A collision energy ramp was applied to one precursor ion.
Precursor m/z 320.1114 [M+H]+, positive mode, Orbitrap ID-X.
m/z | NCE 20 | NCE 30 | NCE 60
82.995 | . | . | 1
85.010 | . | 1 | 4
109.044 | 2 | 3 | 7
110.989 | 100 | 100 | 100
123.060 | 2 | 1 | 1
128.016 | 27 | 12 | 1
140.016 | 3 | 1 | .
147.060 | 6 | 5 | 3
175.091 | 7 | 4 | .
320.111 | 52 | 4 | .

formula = C17H18FNO2S
smiles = c1cc(F)ccc1C1(CNC(=O)c2ccsc2)CCOCC1
